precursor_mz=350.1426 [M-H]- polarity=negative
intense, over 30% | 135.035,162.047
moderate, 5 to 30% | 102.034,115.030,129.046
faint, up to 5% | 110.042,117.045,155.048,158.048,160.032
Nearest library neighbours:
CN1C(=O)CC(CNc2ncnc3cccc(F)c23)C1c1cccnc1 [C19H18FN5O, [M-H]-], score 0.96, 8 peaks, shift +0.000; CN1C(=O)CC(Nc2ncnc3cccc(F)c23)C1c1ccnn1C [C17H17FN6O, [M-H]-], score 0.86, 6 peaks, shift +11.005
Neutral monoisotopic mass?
351.1495
Possible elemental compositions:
C19H18FN5O (+1.0 ppm), C12H26N5O3PS (+1.4 ppm), C12H24F3NO7 (-1.7 ppm), C15H24ClF2N3O2 (-7.5 ppm), C14H25NO9 (-8.7 ppm); 54 CHNOPSFCl formulas within 10 ppm
What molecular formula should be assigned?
C19H18FN5O
Write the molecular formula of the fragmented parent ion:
C19H17FN5O-
SMILES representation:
CN1C(=O)CC(CNc2ncnc3cccc(F)c23)C1c1ccncc1
Instrument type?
Bruker timsTOF Pro 2
CE:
60 eV
CCS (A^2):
183.1
